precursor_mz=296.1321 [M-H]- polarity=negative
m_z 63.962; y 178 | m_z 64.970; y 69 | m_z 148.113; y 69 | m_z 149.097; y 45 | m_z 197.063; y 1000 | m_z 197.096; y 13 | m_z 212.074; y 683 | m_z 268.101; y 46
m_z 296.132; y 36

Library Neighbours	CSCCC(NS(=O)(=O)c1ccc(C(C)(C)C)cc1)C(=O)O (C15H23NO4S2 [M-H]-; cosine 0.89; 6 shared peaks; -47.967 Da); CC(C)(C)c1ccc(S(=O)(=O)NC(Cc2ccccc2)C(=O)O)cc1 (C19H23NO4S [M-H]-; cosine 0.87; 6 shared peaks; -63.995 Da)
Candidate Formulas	C15H23NO3S (-1.6 ppm), C9H24N5O2PS (+1.8 ppm), C8H20FN7O2S (+3.5 ppm); 10 CHNOPSFCl formulas within 5 ppm
Formula	C15H23NO3S
Smiles	CC(C)(C)c1ccc(S(=O)(=O)NCC2(O)CCC2)cc1
Instrument	Orbitrap ID-X
Collision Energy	NCE 45
